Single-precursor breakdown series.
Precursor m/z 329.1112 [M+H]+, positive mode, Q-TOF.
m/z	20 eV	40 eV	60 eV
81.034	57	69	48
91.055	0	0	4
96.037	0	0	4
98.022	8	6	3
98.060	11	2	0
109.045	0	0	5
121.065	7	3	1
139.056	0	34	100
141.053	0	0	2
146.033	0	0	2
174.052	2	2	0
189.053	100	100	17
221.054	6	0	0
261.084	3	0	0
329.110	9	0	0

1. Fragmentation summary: 189.053 C9H8F3O+; 98.060 C5H8NO+; 81.034 C5H5O+
2. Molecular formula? C15H15F3N2O3
3. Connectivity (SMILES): c1cc(OC)ccc1C(NC(=O)NCc1ccco1)C(F)(F)F
